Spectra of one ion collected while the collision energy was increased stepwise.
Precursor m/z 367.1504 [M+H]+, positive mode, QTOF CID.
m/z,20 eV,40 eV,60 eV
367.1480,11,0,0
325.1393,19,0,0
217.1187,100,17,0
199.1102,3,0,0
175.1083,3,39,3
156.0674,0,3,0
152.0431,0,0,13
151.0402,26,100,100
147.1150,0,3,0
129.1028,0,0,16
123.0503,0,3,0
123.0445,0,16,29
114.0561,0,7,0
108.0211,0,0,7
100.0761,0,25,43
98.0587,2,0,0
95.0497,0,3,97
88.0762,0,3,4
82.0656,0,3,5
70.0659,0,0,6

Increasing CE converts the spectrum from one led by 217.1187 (C9H17N2O4+) to one led by 151.0402 (C8H7O3+).
- Main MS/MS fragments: 325.1393 C15H21N2O6+; 217.1187 C9H17N2O4+; 175.1083 C7H15N2O3+; 151.0402 C8H7O3+; 129.1028 C6H13N2O+; 123.0445 C7H7O2+; 100.0761 C5H10NO+; 95.0497 C6H7O+
- State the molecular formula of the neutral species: C17H22N2O7
- Compound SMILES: COc1ccc(O)c(C(=O)N2CCOC(CN(CC(=O)O)C(C)=O)C2)c1
